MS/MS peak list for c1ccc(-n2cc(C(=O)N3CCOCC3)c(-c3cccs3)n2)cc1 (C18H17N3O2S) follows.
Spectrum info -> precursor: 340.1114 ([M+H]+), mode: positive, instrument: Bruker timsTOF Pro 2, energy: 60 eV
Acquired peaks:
77.039 100 C6H5+
104.050 58
116.050 14
122.006 35
150.001 15
192.069 8
197.043 34
253.044 21 C14H9N2OS+
CCS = 181.4
